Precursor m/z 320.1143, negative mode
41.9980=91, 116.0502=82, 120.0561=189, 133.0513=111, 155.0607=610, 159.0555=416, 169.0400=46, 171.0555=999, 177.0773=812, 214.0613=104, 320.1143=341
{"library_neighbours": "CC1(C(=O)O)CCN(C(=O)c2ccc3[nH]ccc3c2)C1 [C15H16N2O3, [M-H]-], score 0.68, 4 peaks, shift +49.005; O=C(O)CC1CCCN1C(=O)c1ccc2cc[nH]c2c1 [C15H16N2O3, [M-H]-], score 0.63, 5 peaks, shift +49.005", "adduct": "[M-H]-", "candidate_formulas": "C16H19NO6 (+1.1 ppm), C14H21F2NO3S (+1.7 ppm), C17H15N5O2 (-3.1 ppm); 23 CHNOPSFCl formulas within 5 ppm", "formula": "C17H15N5O2", "fragments": "177.0773 C8H9N4O-, 171.0555 C10H7N2O-, 159.0555 C9H7N2O-, 155.0607 C10H7N2-, 133.0513 C6H5N4-, 120.0561 C6H6N3-, 116.0502 C8H6N-, 41.9980 CNO-", "smiles": "Cn1cccc1-c1noc(CNC(=O)c2ccc3[nH]ccc3c2)n1", "instrument": "Orbitrap ID-X", "collision_energy": "NCE 30"}
